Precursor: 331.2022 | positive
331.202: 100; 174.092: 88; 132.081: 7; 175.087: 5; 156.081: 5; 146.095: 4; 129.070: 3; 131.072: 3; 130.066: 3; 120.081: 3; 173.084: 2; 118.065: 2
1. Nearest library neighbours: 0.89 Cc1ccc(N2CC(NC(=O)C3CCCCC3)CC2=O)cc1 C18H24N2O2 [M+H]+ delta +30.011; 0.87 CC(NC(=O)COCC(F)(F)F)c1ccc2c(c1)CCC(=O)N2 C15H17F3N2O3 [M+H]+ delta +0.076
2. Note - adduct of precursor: [M+H]+
3. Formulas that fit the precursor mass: C19H26N2O3 (+1.8 ppm), C17H31O4P (-3.2 ppm), C18H31ClO3 (-3.8 ppm), C17H23FN6 (-5.8 ppm); 26 CHNOPSFCl formulas within 10 ppm
4. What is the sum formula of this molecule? C19H26N2O3
5. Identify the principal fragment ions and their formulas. 175.087 C10H11N2O+, 174.092 C11H12NO+, 132.081 C9H10N+
6. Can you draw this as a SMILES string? CC(NC(=O)COC1CCCCC1)c1ccc2c(c1)CCC(=O)N2
7. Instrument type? Bruker timsTOF Pro 2
8. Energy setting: stepped 20/40/60 eV
9. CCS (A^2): 197.5
